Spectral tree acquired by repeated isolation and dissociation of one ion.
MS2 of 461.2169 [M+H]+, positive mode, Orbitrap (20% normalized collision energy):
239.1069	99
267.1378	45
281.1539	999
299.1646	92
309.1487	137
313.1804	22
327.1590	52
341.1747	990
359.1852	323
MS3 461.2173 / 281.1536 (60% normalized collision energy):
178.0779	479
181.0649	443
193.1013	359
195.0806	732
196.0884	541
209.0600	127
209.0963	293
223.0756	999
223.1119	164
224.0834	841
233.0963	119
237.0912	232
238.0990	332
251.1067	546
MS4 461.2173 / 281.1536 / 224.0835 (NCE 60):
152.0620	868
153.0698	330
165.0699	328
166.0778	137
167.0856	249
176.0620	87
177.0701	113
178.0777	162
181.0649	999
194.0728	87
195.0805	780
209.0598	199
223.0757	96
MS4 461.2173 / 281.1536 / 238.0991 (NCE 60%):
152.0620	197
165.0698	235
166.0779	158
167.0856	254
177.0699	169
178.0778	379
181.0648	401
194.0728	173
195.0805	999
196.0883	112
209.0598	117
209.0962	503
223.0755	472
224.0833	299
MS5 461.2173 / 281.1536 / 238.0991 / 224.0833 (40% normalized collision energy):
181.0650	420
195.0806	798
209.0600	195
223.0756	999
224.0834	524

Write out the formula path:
C25H33O8+, minus C6H12O6 gives C19H21O2+, minus C4H9 gives C15H12O2+
C25H33O8+, minus C6H12O6 gives C19H21O2+, minus C3H7 gives C16H14O2+, minus CH2 gives C15H12O2+
FORMULA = C25H32O8
CLASS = Diterpenoids
SMILES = COC(=O)C1(C)CCC(OC(C)=O)C2(C)c3c(O)cc(C(C)C)cc3C(=O)C(OC(C)=O)C12
